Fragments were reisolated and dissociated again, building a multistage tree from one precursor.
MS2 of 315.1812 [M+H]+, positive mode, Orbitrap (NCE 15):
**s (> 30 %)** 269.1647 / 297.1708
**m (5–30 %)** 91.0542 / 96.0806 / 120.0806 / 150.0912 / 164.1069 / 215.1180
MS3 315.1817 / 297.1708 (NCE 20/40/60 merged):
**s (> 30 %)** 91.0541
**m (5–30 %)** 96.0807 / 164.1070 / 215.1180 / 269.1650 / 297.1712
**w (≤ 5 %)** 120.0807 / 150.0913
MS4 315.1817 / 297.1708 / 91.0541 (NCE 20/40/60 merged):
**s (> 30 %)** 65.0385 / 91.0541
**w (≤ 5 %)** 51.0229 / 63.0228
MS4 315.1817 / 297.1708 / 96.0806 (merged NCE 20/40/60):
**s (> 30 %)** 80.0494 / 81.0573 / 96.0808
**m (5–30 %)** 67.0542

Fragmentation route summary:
C17H23N4O2+, minus H2O gives C17H21N4O+, minus C10H14N4O gives C7H7+
C17H23N4O2+, minus H2O gives C17H21N4O+, minus C11H11N3O gives C6H10N+
FORMULA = C17H22N4O2
SMILES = CC(C)(O)c1cn(CC2CC(=O)N(Cc3ccccc3)C2)nn1
